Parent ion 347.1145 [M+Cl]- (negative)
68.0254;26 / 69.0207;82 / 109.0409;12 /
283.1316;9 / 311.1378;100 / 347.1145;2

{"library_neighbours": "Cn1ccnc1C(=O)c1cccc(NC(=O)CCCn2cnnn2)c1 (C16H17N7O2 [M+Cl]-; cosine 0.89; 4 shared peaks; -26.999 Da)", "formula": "C14H16N8O", "smiles": "O=C(CCCn1cnnn1)Nc1ccc(Cn2cncn2)cc1", "instrument": "Orbitrap ID-X", "collision_energy": "NCE 20"}
